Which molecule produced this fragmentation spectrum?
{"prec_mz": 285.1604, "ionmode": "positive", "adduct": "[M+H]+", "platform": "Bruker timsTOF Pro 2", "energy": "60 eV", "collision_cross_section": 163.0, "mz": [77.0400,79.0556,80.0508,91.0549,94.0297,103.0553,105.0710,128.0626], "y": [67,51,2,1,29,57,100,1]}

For [M+H]+ the neutral molecule weighs 285.1604 - 1.0073 = 284.1531.
Mass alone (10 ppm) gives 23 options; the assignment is C17H20N2O2, error +2.3 ppm, RDBE 9.
Fragments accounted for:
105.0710 C8H9+, loss of C9H12N2O2
103.0553 C8H7+, loss of C9H14N2O2
94.0297 C5H4NO+, loss of C12H17NO
79.0556 C6H7+, loss of C11H14N2O2
77.0400 C6H5+, loss of C11H16N2O2; phenyl
Top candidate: N-(oxolan-3-yl)-N-(2-phenylethyl)-1H-pyrrole-2-carboxamide, C17H20N2O2, SMILES c1(CCN(C(=O)c2ccc[nH]2)C2CCOC2)ccccc1
